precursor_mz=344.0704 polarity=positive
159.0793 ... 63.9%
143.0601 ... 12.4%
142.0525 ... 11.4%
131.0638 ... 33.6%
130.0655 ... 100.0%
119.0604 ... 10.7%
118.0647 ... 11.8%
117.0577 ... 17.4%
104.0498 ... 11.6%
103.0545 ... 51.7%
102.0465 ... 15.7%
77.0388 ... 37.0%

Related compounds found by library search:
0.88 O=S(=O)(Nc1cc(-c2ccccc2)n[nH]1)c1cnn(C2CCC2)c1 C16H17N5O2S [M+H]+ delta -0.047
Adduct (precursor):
[M+H]+
Molecular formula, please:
C16H13N3O4S
Write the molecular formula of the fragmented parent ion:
C16H14N3O4S+
Fragment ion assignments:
143.0601 C9H7N2+, 77.0388 C6H5+
Please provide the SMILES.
c1cc(C(=O)O)ccc1S(=O)(=O)Nc1cc(-c2ccccc2)n[nH]1
Instrument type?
Bruker timsTOF Pro 2
Energy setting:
60 eV
Collision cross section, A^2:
184.8
